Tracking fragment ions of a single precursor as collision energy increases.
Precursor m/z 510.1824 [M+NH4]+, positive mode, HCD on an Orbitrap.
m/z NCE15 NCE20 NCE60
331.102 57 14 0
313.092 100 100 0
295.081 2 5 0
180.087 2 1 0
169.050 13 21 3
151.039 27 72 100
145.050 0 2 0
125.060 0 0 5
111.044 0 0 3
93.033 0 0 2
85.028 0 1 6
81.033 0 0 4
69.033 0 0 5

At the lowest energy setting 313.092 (C14H17O8+) is the base peak; at the highest, 151.039 (C8H7O3+) is.
Question: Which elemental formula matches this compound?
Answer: C20H28O14
Question: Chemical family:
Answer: Phenylpropanoids and polyketides > Tannins > Hydrolyzable tannins
Question: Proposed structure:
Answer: COc1cc(C(=O)OCC2OC(OC3(CO)OC(CO)C(O)C3O)C(O)C(O)C2O)ccc1O
Question: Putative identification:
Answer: 6-O-Vanilloylsucrose
